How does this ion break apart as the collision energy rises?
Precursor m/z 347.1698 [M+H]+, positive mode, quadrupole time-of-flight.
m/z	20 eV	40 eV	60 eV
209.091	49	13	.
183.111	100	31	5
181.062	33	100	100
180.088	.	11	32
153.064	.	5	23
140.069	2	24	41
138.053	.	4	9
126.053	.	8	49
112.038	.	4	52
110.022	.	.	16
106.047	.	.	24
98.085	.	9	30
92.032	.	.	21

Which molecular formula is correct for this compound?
C15H21F3N4O2
Give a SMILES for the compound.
Cc1noc(C2CC2)c1NC(=O)N1CCCN(CC(F)(F)F)CC1
